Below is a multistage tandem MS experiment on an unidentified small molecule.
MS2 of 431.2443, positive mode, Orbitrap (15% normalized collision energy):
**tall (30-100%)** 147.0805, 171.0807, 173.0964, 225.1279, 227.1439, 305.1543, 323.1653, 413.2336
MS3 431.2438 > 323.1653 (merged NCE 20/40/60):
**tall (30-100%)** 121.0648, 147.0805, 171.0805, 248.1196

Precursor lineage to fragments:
C25H35O6+ -(C4H12O3)-> C21H23O3+
- Which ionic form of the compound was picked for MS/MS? [M+H]+
- Molecular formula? C25H34O6
- Which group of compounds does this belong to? Steroids and steroid derivatives / Hydroxysteroids
- Structure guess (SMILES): CCCC1OC2CC3C4CCC5=CC(=O)C=CC5(C)C4C(O)CC3(C)C2(C(=O)CO)O1
- Name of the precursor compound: budesonide
